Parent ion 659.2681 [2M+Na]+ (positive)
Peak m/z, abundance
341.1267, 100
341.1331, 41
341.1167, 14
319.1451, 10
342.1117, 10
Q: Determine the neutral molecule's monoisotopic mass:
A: 318.1380
Q: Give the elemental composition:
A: C17H19FN2O3
Q: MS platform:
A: Bruker timsTOF Pro 2
Q: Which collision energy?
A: 20/40/60 eV combined
Q: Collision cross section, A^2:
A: 249.2
